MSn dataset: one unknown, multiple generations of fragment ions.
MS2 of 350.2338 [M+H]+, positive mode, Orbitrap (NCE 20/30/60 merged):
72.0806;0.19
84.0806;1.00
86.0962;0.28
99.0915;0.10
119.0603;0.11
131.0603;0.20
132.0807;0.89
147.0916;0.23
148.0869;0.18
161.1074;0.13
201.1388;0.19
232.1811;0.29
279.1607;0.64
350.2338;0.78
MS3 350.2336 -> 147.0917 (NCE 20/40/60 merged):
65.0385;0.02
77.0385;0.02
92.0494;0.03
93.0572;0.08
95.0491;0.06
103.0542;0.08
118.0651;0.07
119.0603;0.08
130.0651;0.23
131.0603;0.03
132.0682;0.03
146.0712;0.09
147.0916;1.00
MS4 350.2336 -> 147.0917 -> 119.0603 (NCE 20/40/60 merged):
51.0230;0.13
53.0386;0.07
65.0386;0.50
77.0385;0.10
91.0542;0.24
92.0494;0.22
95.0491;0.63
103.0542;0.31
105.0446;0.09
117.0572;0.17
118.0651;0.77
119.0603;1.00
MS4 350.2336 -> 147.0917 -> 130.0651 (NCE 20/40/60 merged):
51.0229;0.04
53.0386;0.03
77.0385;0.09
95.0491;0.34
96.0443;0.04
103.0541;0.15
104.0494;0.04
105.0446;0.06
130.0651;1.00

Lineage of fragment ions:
C21H28N5+ -(C12H17N3)-> C9H11N2+ -(C2H4)-> C7H7N2+
C21H28N5+ -(C12H17N3)-> C9H11N2+ -(H3N)-> C9H8N+
Empirical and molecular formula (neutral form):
C21H27N5
Q: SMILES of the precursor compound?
C1CCc2cccnc2C1N(CCCCN)Cc1nc2ccccc2[nH]1
